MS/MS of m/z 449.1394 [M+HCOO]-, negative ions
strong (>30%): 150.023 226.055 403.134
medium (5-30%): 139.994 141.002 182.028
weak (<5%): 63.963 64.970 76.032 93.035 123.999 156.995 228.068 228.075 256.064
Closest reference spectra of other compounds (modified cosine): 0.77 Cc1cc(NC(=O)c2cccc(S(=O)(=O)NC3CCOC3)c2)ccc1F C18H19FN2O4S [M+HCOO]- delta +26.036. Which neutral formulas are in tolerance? C20H24N2O5S (+1.5 ppm), C10H25FN8O4S2 (-3.0 ppm), C10H19F3N8O6 (+8.0 ppm); 159 CHNOPSFCl formulas within 10 ppm. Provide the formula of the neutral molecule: C20H24N2O5S. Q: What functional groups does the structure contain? amide, methoxy, sulfonamide, benzene ring, morpholine. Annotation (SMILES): COc1ccc(S(=O)(=O)N2CCOCC2)cc1C(=O)Nc1cc(C)cc(C)c1. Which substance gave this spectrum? N-(3,5-dimethylphenyl)-2-methoxy-5-(morpholine-4-sulfonyl)benzamide. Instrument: Bruker timsTOF Pro 2. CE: stepped 20/40/60 eV. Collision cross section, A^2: 207.7.
